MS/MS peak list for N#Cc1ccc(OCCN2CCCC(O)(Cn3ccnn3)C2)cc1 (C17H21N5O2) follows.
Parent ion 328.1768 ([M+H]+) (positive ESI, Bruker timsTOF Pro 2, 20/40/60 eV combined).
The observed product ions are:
[
(95.074 0.16) C6H9N+
(110.097 0.10) C7H12N+
(189.103 0.14) C11H13N2O+
(229.134 0.09) C14H17N2O+
(241.134 0.59) C15H17N2O+
(243.150 0.10) C15H19N2O+
(259.145 0.41) C15H19N2O2+
(328.177 1.00) C17H22N5O2+
]
Collision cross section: 179.6
